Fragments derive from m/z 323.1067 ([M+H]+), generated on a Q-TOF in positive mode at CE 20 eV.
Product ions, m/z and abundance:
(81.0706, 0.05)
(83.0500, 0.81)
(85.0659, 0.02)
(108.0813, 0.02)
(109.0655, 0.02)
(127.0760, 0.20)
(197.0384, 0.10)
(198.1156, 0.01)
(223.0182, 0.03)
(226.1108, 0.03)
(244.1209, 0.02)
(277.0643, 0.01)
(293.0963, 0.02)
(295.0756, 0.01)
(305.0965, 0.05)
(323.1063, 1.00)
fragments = 305.0965 C15H17N2O3S+; 223.0182 C9H7N2O3S+; 197.0384 C8H9N2O2S+; 83.0500 C5H7O+; 81.0706 C6H9+
neutral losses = H2O (water) to 305.0965
formula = C15H18N2O4S
rdbe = 8
groups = benzene ring
smiles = C1CC(Cc2nc(-c3ccc(S(C)(=O)=O)cc3)no2)CCO1
